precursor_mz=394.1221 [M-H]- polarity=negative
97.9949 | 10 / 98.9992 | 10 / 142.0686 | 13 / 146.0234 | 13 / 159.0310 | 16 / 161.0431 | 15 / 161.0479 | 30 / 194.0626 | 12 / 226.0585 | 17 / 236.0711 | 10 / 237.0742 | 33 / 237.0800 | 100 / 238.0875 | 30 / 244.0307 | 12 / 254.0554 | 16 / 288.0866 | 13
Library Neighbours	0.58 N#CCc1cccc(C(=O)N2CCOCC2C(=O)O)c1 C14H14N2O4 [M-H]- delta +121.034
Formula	C21H21N3O3S
Precursor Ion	C21H20N3O3S-
Smiles	COc1cc2c(cc1OC)C(c1ccccc1)N(C(=O)Nc1nccs1)CC2
Instrument	Bruker timsTOF Pro 2
Collision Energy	60 eV
Ccs	267.2
